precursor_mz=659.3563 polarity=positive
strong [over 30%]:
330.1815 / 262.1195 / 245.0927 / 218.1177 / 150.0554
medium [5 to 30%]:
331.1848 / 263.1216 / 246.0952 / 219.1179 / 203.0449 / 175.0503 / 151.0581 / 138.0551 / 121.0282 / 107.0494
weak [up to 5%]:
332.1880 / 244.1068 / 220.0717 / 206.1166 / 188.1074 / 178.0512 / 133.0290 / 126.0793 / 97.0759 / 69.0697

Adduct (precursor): [2M+H]+. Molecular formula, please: C18H23N3O3. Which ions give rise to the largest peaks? 330.1815 C18H24N3O3+, 262.1195 C13H16N3O3+, 245.0927 C13H13N2O3+, 218.1177 C13H16NO2+, 150.0554 C8H8NO2+. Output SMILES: CC(C)c1noc(COc2ccc(C(=O)NC3CCCC3)cc2)n1. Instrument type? Bruker timsTOF Pro 2. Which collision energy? 60 eV. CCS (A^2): 254.9.
